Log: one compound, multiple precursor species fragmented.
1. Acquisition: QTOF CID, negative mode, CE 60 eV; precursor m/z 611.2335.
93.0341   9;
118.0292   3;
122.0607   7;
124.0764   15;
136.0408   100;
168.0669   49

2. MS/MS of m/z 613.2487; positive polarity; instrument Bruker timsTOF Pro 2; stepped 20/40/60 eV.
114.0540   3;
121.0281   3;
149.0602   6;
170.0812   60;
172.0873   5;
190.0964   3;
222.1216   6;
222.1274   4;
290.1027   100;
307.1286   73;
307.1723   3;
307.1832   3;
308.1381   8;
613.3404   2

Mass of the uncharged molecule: 306.1204 from 611.2335 as [2M-H]-, 306.1207 from 613.2487 as [2M+H]+.
Formula: C15H18N2O5
Fragments: from the [2M+H]+ precursor, 307.1286 C15H19N2O5+, 290.1027 C15H16NO5+, 170.0812 C8H12NO3+, 149.0602 C9H9O2+, 121.0281 C7H5O2+
Smiles: OC(=O)C1CCCN1C(=O)CCOc1ccc(C(N)=O)cc1
Name: (2R)-1-[3-(4-carbamoylphenoxy)propanoyl]pyrrolidine-2-carboxylic acid
